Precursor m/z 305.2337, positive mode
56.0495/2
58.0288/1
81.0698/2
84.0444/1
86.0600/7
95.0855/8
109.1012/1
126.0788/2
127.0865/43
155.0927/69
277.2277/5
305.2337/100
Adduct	[M+H]+
Formula	C17H28N4O
Smiles	c1cn(C2COCC2NC2CCC3(CCCCC3)CC2)nn1
Instrument	Orbitrap ID-X
Collision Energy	NCE 20%
